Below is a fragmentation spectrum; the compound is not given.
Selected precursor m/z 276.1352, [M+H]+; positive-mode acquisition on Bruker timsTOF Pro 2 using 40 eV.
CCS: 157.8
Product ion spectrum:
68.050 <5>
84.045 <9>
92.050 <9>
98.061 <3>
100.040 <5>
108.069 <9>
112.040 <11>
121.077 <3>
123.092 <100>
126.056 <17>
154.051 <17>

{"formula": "C14H17N3O3", "smiles": "Cc1cccnc1N(C)C(=O)CCN1C(=O)CCC1=O"}
